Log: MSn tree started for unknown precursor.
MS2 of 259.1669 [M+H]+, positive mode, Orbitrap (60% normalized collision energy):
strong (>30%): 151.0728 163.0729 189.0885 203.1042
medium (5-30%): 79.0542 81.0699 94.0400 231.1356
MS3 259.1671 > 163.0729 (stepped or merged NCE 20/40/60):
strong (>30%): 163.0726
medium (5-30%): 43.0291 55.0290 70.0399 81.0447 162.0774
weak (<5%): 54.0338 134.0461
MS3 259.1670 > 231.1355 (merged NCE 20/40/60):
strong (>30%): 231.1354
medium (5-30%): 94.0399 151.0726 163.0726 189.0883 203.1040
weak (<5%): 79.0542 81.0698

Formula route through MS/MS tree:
C13H19N6+ -(C7H12)-> C6H7N6+
C13H19N6+ -(C2H4)-> C11H15N6+
Q: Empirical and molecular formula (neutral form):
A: C13H18N6
Q: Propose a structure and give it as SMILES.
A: CCn1c(-c2ccn[nH]2)nnc1N1CC2CCC2C1
